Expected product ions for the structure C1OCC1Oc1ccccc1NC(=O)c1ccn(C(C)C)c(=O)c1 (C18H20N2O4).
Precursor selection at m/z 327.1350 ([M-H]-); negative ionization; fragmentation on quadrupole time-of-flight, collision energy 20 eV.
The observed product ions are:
# DOMINANT [30-100%]
136.0768 [C8H10NO-] / 178.0873 [C10H12NO2-] / 180.0665 [C9H10NO3-]
# INTERMEDIATE [5-30%]
160.0400 [C9H6NO2-]
# MINOR [0-5%]
108.0830 [C7H10N-] / 267.0753 [C15H11N2O3-] / 271.1078 [C15H15N2O3-] / 297.1232 [C17H17N2O3-] / 327.1347 [C18H19N2O4-]
